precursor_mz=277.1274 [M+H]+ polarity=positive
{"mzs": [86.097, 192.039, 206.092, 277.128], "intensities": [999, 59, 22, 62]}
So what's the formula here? C11H15F3N4O. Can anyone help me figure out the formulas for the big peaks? 192.039 C6H5F3N3O+; 86.097 C5H12N+. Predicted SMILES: CCN(C(=O)Nc1cnn(CC(F)(F)F)c1)C1CC1. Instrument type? Bruker timsTOF Pro 2. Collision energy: 20 eV. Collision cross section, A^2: 159.7.
